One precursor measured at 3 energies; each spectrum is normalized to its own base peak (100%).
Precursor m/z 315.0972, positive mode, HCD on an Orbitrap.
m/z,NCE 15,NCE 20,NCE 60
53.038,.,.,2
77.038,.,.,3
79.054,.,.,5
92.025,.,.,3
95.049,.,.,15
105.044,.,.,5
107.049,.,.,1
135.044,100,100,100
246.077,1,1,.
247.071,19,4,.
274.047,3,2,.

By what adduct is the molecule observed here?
[M+H]+
Major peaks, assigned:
247.071 C12H11N2O4+; 135.044 C8H7O2+; 95.049 C6H7O+
Formula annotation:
C16H14N2O5
Annotated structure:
c1ccc(OC)c(C(=O)NN2C(=O)C3C4C=CC(O4)C3C2=O)c1
